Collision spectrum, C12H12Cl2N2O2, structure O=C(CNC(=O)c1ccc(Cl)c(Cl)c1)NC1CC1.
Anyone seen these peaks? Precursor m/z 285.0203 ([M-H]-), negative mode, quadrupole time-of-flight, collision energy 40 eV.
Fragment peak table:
peak_mz: [225.970, 201.986, 183.972, 166.007, 144.961, 139.052, 112.040, 111.055, 83.025]
ab: [5, 7, 43, 13, 74, 100, 14, 28, 6]
label: ["C9H4Cl2N2O-", null, "C8H4Cl2N-", "C8H5ClNO-", "C6H3Cl2-", "C6H7N2O2-", "C5H6NO2-", "C5H7N2O-", "C3H3N2O-"]
